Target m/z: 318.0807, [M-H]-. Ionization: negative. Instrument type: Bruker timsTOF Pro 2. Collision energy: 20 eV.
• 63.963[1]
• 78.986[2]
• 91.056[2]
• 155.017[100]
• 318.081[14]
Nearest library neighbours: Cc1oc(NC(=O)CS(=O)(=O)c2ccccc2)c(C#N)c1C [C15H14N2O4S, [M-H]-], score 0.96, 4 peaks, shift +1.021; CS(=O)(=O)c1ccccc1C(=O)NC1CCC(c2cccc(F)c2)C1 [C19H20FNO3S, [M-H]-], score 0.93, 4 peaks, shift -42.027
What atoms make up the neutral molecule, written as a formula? C16H17NO4S
Give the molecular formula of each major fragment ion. 155.017 C7H7O2S-
Loss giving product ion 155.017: C9H9NO2
Which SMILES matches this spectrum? COc1ccc(CNC(=O)c2ccccc2S(C)(=O)=O)cc1
